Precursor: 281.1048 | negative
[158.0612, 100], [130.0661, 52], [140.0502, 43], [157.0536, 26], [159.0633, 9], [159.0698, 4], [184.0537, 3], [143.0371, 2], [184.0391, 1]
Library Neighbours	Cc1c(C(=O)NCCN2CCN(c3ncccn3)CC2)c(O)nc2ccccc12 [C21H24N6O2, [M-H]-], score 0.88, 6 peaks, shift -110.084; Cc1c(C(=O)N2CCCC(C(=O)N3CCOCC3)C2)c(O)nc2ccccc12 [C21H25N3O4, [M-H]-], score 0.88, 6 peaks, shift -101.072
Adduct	[M-H]-
Candidate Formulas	C15H14N4O2 (+1.4 ppm), C10H17F3N4S (-1.9 ppm), C12H18ClF3N2 (+3.6 ppm), C8H19FN6S2 (+8.5 ppm); 26 CHNOPSFCl formulas within 10 ppm
Formula	C15H14N4O2
Precursor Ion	C15H13N4O2-
Fragments	158.0612 C10H8NO-; 140.0502 C10H6N-; 130.0661 C9H8N-
Groups	amide, benzene ring, pyridine, pyrazole
Smiles	Cc1c(C(=O)Nc2cnn(C)c2)c(O)nc2ccccc12
Instrument	Bruker timsTOF Pro 2
Collision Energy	60 eV
Ccs	166.8
